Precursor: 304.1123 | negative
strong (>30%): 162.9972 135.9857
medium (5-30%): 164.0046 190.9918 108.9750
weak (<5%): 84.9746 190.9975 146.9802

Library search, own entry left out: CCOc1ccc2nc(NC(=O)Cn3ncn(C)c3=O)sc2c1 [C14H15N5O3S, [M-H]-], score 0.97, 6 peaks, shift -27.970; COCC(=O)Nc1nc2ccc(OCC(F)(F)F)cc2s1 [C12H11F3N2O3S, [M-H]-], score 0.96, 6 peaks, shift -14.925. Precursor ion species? [M-H]-. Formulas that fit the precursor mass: C15H19N3O2S (-0.7 ppm), C13H13F2N7 (-1.6 ppm), C23H15N (-2.9 ppm), C14H24ClNO2S (-6.7 ppm); 40 CHNOPSFCl formulas within 10 ppm. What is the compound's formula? C15H19N3O2S. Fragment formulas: 190.9918 C8H3N2O2S-; 164.0046 C7H4N2OS-; 162.9972 C7H3N2OS-. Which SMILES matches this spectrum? c1cc2nc(NC(=O)CC3CCNCC3)sc2cc1OC. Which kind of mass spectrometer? Bruker timsTOF Pro 2. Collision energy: 60 eV. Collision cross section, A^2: 179.9.
